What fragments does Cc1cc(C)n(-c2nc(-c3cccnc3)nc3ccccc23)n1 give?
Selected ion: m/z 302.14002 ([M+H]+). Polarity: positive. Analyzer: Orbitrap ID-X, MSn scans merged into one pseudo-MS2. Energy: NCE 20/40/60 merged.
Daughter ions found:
INTENSE [>30%]:
302.13995 [C18H16N5+]
MODERATE [5-30%]:
105.04435,206.07112 [C13H8N3+],234.10244,246.08986,258.10234,286.10893 [C17H12N5+]
FAINT [<5%]:
79.04127 [C5H5N+],219.07899,220.08674,233.08249,260.10553,261.11329
